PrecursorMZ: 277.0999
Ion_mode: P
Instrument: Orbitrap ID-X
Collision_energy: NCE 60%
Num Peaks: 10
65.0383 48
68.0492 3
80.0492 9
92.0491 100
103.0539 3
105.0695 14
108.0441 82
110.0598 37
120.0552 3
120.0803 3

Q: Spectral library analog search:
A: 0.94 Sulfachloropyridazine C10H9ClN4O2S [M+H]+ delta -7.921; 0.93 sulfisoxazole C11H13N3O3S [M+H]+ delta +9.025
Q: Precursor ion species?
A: [M+H]+
Q: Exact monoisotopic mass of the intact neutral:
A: 276.0932
Q: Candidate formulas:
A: C14H16N2O2S (-2.3 ppm), C8H19Cl2FN4O (+2.3 ppm), C12H10F2N6 (-3.2 ppm); 21 CHNOPSFCl formulas within 5 ppm
Q: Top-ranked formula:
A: C14H16N2O2S
Q: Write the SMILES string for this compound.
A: Nc1ccc(S(=O)(=O)NCCc2ccccc2)cc1
